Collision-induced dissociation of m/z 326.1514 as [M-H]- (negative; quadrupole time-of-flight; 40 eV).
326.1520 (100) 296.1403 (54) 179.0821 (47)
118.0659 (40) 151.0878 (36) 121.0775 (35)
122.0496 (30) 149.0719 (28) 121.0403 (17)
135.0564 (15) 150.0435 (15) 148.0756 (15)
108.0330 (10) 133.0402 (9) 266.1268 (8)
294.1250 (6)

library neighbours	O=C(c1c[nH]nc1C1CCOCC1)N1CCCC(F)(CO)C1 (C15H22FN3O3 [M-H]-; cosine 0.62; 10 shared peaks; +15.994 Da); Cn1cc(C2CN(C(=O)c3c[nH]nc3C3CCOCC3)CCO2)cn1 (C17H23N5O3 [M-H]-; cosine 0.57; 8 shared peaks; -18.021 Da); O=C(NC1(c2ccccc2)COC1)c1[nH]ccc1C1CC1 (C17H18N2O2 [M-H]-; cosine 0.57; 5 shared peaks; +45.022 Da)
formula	C18H21N3O3
fragments	296.1403 C17H18N3O2-; 179.0821 C9H11N2O2-; 118.0659 C8H8N-
rdbe	10
groups	amide, alcohol, benzene ring, pyrazole
smiles	O=C(c1c[nH]nc1C1CCOCC1)N1CC(CO)c2ccccc21
